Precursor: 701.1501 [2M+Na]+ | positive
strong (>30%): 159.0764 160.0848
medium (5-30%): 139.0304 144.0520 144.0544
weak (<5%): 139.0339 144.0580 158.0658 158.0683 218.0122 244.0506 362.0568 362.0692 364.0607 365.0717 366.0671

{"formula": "C15H18ClN3O2S", "fragments": "160.0848 C7H11N3Na+", "smiles": "Cc1nnc(CS(=O)(=O)C(C)c2ccccc2Cl)n1C1CC1", "instrument": "Bruker timsTOF Pro 2", "collision_energy": "60 eV", "ccs": "252.0"}
